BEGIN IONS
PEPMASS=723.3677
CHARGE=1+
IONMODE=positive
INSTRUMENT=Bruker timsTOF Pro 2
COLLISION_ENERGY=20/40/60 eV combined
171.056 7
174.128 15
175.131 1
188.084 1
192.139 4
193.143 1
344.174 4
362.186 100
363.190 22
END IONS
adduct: [2M+H]+
neutral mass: 361.1790
formula: C22H23N3O2
rdbe: 13
smiles: O=C(c1c[nH]c(-c2ccccc2)n1)N1CCCC(CO)(c2ccccc2)C1
